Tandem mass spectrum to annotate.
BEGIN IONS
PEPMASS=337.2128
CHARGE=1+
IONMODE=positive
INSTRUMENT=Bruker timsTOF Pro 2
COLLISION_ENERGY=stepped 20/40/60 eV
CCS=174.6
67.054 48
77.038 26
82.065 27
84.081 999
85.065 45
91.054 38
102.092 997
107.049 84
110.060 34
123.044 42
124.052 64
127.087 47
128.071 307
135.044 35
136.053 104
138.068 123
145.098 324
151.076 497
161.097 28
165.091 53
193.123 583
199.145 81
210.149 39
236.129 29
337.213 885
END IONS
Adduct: [M+H]+
Precursor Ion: C18H29N2O4+
Fragments: 193.123 C12H17O2+, 145.098 C6H13N2O2+, 128.071 C6H10NO2+, 102.092 C5H12NO+, 84.081 C5H10N+
Formula: C18H28N2O4
Rdbe: 6
Smiles: COc1ccc(C(C)(C)CNC(=O)N2CCCC(O)C2)cc1OC
